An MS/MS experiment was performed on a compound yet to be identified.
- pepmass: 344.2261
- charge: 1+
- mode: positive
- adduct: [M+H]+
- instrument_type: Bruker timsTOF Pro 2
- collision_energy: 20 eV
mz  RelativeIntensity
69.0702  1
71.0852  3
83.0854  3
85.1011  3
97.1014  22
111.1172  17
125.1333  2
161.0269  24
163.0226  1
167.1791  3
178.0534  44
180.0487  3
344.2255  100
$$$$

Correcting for [M+H]+, the parent compound comes out at 344.2261 - 1.0073 = 343.2188 Da.
Accurate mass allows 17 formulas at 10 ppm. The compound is C18H33NO3S (+2.1 ppm, 3 rings plus double bonds).
Top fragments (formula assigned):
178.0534 C6H12NO3S+, loss of C12H22
161.0269 C6H9O3S+, loss of C12H25N
111.1172 C8H15+, loss of C10H19NO3S
97.1014 C7H13+, loss of C11H21NO3S
85.1011 C6H13+, loss of C12H21NO3S
Cleavage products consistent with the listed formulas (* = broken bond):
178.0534 *NC(=O)CC1CCS(=O)(=O)C1
161.0269 *C(=O)CC1CCS(=O)(=O)C1
111.1172 *C(*)CC1CCCCC1
97.1014 *CC1CCCCC1
Match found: C18H33NO3S / CC(C)(C)C(CC1CCCCC1)NC(=O)CC1CCS(=O)(=O)C1
